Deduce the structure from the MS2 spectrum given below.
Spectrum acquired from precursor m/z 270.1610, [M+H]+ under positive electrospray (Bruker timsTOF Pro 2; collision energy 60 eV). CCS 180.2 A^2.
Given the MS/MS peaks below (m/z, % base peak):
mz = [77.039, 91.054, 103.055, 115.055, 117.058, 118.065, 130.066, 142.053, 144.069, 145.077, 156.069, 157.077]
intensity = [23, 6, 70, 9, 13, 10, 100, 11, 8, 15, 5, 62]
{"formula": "C16H19N3O", "smiles": "CC1(CC(=O)NCc2ccc(-c3c[nH]cn3)cc2)CC1"}
